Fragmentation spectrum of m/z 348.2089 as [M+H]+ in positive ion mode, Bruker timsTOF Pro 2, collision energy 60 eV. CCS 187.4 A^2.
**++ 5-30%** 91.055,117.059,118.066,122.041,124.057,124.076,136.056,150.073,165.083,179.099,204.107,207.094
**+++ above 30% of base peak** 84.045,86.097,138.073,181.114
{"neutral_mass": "347.2009", "precursor_ion": "C19H27FN3O2+", "fragments": "138.073 C8H9FN+, 86.097 C5H12N+, 84.045 C4H6NO+", "formula": "C19H26FN3O2", "rdbe": "8", "groups": "amide, lactam, aniline nitrogen, benzene ring, piperazine, aryl fluoride", "name": "4-[4-(2-fluorophenyl)piperazine-1-carbonyl]-1-(2-methylpropyl)pyrrolidin-2-one", "smiles": "C(C)(C)CN1CC(C(=O)N2CCN(c3ccccc3F)CC2)CC1=O"}
